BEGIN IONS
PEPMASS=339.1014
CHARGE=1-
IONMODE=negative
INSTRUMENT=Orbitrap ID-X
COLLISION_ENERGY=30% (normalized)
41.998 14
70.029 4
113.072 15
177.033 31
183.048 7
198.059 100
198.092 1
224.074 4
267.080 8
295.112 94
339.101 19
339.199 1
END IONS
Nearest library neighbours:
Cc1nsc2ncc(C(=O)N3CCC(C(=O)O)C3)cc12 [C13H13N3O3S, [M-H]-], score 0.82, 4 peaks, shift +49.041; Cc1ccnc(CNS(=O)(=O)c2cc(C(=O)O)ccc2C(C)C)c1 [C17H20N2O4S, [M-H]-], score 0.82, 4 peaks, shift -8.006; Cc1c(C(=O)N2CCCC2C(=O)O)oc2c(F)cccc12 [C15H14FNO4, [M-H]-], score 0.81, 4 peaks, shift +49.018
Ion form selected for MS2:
[M-H]-
What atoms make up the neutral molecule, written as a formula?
C15H20N2O5S
Groups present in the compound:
carboxylic acid, lactam, sulfonamide, benzene ring
What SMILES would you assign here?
CC(C)c1ccc(C(=O)O)cc1S(=O)(=O)N1CCNC(=O)CC1
